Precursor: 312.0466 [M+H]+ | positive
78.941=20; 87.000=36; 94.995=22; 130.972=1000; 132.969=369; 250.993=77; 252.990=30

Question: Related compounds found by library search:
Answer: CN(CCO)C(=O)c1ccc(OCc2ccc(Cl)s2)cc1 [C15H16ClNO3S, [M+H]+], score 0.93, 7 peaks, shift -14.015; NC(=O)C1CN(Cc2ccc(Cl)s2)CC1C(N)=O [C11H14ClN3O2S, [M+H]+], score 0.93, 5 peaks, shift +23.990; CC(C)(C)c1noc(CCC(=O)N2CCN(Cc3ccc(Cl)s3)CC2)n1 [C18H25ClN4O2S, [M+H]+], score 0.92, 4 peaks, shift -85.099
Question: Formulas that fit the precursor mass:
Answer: C11H15ClFNO4S (-0.4 ppm), C14H14ClNO3S (+3.3 ppm), C9H12ClF2N5OS (-8.3 ppm), C10H10N5O5P (-8.5 ppm); 75 CHNOPSFCl formulas within 10 ppm
Question: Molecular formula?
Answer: C14H14ClNO3S
Question: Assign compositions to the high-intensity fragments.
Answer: 250.993 C12H8ClO2S+, 130.972 C5H4ClS+
Question: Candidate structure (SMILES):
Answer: c1cc(C(=O)NCCO)ccc1OCc1ccc(Cl)s1
Question: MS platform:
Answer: Bruker timsTOF Pro 2
Question: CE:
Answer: 20/40/60 eV combined
Question: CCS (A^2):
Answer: 176.9
